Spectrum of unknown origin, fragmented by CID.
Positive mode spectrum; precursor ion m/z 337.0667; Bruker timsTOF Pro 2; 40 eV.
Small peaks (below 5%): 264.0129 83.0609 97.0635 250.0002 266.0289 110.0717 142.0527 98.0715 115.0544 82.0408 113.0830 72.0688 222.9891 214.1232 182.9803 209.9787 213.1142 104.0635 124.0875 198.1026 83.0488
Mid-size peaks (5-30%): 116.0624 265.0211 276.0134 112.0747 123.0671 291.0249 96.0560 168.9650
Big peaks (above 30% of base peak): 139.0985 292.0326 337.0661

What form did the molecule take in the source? [M+H]+
Give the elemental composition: C14H17BrN4O
Does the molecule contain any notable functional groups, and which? aniline nitrogen, benzene ring, morpholine, aryl bromide
Suggested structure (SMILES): Cc1nnc(N2CCOC(c3ccc(Br)cc3)C2)n1C
